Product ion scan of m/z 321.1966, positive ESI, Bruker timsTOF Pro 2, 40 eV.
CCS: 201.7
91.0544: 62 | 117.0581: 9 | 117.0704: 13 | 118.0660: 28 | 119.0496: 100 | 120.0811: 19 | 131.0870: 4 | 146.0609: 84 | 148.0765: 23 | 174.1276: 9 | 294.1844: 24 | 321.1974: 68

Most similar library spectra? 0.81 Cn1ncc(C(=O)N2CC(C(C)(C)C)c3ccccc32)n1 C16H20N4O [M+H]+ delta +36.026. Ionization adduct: [M+H]+. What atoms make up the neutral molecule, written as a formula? C21H24N2O. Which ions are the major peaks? 146.0609 C9H8NO+, 119.0496 C8H7O+, 91.0544 C7H7+. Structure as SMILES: O=C(c1ccc2c(c1)CNC2)N1CCC(Cc2ccccc2)CC1.
